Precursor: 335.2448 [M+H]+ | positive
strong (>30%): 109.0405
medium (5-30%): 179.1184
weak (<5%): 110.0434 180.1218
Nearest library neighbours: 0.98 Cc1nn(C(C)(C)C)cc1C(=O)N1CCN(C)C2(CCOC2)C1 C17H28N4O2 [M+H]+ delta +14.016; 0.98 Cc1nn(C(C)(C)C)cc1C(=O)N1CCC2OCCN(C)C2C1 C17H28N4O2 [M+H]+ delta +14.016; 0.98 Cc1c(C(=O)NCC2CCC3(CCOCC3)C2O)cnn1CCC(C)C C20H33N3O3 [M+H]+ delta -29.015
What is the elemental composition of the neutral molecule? C18H30N4O2
Assign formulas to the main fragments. 179.1184 C10H15N2O+, 109.0405 C5H5N2O+
Name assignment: 1'-[5-methyl-1-(pentan-3-yl)-1H-pyrazole-4-carbonyl]-[1,3'-bipyrrolidin]-3-ol
SMILES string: CCC(CC)n1ncc(C(=O)N2CCC(N3CCC(O)C3)C2)c1C
Instrument: Bruker timsTOF Pro 2
Energy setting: 40 eV
CCS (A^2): 185.8
